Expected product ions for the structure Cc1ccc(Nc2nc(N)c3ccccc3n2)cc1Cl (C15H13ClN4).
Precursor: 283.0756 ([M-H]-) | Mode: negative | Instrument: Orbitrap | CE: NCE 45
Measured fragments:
<mzs>117.0455 129.0453 165.0224</mzs>
<intensities>17 8 100</intensities>
